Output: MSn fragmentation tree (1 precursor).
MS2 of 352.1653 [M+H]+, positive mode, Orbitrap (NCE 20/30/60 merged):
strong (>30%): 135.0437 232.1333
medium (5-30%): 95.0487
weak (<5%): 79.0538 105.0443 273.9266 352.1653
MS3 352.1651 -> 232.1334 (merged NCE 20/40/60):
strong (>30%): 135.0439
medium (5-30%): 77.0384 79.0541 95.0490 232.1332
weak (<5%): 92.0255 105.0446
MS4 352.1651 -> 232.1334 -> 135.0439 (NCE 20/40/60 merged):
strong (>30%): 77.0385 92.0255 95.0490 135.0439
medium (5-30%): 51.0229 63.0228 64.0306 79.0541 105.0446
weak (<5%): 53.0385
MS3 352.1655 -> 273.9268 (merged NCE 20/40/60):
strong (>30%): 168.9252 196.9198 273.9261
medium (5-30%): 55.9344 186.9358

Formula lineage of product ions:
C20H22N3O3+ -(C6H4N2O)-> C14H18NO2+ -(C6H11N)-> C8H7O2+
1. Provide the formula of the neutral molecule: C20H21N3O3
2. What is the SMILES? O(C)c1ccccc1C(=O)N1CCCC(COc2cc(C#N)ccn2)C1
